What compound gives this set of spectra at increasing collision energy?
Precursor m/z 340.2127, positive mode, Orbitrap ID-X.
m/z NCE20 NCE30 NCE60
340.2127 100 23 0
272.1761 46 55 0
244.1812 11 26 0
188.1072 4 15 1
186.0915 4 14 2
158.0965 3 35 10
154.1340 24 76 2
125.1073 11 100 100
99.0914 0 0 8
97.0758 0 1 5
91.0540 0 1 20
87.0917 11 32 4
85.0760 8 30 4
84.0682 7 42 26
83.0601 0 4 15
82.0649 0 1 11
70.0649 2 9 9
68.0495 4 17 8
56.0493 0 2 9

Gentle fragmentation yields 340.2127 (C19H26N5O+) as the main ion, while stronger fragmentation makes 125.1073 (C7H13N2+) the main ion.
{"adduct": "[M+H]+", "formula": "C19H25N5O", "smiles": "O=C(C(c1ccccc1)n1cccn1)N1CCC(N2CCNCC2)C1"}
